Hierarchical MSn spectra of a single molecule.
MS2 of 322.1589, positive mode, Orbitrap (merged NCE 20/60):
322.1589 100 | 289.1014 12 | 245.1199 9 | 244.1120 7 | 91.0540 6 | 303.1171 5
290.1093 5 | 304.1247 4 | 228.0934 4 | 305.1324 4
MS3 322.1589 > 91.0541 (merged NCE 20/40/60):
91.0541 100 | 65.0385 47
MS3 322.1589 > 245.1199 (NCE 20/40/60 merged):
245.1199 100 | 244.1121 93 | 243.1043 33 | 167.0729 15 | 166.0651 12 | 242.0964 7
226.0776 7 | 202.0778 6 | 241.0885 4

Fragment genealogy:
C24H20N+ -(C6H5)-> C18H15N+
Q: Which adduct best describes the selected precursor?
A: [M+H]+
Q: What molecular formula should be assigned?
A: C24H19N
Q: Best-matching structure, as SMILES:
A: Nc1c(-c2ccccc2)cc(-c2ccccc2)cc1-c1ccccc1
Q: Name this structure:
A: 2,4,6-Triphenylaniline
